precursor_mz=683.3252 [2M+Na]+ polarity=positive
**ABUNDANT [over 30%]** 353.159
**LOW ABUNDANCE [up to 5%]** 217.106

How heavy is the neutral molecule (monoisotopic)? 330.1692
Which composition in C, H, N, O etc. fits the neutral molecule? C17H22N4O3
Deduce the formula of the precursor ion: C34H44N8NaO6+
Peak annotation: 353.159 C17H22N4NaO3+
Substructures: amide, benzene ring
Assigned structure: O=C(CCC1CCCO1)NCc1nc(COc2ccccc2)n[nH]1
Which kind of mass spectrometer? Bruker timsTOF Pro 2
CE: 40 eV
CCS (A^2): 251.1
